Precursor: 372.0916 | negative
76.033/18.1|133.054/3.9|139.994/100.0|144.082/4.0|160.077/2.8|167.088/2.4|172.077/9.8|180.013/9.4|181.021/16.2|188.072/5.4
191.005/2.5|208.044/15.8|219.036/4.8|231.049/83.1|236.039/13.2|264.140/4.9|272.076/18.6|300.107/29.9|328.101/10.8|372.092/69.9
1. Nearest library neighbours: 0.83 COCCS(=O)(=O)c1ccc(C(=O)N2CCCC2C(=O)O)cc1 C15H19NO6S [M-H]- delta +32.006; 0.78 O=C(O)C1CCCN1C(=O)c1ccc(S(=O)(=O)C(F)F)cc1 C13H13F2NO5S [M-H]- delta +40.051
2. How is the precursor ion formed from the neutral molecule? [M-H]-
3. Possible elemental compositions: C11H21ClFN5O4S (+0.5 ppm), C19H19NO5S (+1.3 ppm), C11H14F2N9O2P (+3.4 ppm), C25H12FN3 (-7.1 ppm); 114 CHNOPSFCl formulas within 10 ppm
4. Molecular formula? C19H19NO5S
5. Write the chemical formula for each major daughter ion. 300.107 C17H18NO2S-; 231.049 C13H11O2S-; 139.994 C6H4O2S-
6. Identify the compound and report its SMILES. O=C(O)C1CCCN1C(=O)c1ccc(S(=O)(=O)Cc2ccccc2)cc1
7. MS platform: Bruker timsTOF Pro 2
8. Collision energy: 20/40/60 eV combined
9. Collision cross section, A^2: 180.1
